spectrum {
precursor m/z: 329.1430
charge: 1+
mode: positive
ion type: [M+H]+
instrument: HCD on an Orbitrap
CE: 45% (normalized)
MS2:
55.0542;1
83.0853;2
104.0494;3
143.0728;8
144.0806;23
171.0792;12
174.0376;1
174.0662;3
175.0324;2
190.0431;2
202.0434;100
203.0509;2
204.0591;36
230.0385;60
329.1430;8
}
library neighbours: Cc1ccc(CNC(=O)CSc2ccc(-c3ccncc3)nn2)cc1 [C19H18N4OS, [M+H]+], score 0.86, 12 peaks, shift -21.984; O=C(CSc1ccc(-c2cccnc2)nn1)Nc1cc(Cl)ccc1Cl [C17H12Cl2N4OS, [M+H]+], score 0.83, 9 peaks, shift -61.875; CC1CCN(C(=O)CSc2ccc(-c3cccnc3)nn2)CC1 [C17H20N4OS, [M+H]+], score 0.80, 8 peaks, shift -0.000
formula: C17H20N4OS
groups: amide, thioether, pyridine
smiles: O=C(CSc1ccc(-c2ccncc2)nn1)NC1CCCCC1
